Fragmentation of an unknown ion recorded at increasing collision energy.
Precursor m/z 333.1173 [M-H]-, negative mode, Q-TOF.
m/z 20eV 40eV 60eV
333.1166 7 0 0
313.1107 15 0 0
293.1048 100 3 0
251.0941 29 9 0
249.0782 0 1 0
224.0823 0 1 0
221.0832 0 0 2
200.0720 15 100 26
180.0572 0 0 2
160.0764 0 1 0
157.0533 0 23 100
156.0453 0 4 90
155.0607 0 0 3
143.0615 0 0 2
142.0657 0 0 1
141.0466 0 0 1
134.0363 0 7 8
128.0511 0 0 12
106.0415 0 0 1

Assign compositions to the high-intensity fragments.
313.1107 C16H14FN4O2-, 293.1048 C16H13N4O2-, 251.0941 C14H11N4O-, 156.0453 C10H6NO-, 128.0511 C9H6N-
Chemical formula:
C16H16F2N4O2
Top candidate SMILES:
CC(=O)N1CCc2cc(C(=O)Nc3c(C(F)F)n[nH]c3C)ccc21
